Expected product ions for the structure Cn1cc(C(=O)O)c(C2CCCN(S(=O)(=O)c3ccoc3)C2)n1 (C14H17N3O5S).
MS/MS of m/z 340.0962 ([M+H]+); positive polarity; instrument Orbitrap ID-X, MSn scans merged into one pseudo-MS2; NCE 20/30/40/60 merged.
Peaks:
above 30% of base peak: m/z 68.0494 [C4H6N+] / 147.0916 [C9H11N2+] / 191.1053 [C10H13N3O+] / 322.0855 [C14H16N3O4S+]
5-30%: m/z 80.0494 [C5H6N+] / 95.0603 [C5H7N2+] / 107.0603 [C6H7N2+] / 108.0681 [C6H8N2+] / 124.0631 [C6H8N2O+] / 130.9795 [C4H3O3S+] / 133.0759 [C8H9N2+] / 148.0868 [C8H10N3+] / 175.0867 [C10H11N2O+] / 176.0819 [C9H10N3O+] / 294.0909 [C13H16N3O3S+] / 340.0956 [C14H18N3O5S+]
